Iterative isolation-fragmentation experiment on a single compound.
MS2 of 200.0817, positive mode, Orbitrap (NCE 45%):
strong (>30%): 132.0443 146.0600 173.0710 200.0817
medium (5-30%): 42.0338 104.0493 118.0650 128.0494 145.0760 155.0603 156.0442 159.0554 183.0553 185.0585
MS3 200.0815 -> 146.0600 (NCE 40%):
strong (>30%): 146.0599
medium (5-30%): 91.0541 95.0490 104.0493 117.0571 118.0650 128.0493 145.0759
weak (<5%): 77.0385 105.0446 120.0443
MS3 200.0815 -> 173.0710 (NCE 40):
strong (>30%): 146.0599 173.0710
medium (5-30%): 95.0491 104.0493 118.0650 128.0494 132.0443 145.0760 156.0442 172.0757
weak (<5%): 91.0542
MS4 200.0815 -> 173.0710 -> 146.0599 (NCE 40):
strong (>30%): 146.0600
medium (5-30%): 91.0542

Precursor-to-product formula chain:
C11H10N3O+ -(C2H2N2)-> C9H8NO+
C11H10N3O+ -(CHN)-> C10H9N2O+ -(CHN)-> C9H8NO+
{"adduct": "[M+H-H2O]+", "formula": "C11H11N3O2", "smiles": "Cn1cc(Nc2ccccc2)c(C(=O)O)n1"}
